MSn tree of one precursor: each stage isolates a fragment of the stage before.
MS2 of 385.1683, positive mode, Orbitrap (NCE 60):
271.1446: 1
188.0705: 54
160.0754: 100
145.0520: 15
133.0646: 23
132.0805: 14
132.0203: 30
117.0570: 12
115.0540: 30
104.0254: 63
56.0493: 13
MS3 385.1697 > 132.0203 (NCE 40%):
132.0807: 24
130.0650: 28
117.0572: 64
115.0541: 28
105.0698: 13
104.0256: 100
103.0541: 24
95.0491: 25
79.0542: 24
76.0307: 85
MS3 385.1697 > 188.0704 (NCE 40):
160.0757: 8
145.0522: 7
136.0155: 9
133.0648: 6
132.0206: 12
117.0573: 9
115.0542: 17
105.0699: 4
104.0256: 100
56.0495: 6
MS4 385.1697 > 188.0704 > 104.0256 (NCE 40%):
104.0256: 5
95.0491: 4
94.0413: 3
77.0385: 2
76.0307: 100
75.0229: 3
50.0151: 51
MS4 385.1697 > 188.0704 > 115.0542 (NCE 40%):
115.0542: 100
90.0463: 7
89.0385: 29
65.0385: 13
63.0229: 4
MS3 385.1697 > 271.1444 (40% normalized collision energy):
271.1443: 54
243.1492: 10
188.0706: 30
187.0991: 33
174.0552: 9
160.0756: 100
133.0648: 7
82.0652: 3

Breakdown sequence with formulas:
C20H25N4O2S+ -(C12H21N4S)-> C8H4O2+
C20H25N4O2S+ -(C9H15N3S)-> C11H10NO2+ -(C4H6NO)-> C7H4O+
C20H25N4O2S+ -(C4H6N2S)-> C16H19N2O2+
1. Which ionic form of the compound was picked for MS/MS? [M+H]+
2. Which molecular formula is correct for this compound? C20H24N4O2S
3. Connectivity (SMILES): C(=O)(NC1CC1)c1ccc(C(=O)N2CCN(c3nc(C)cs3)C(C)C2)cc1
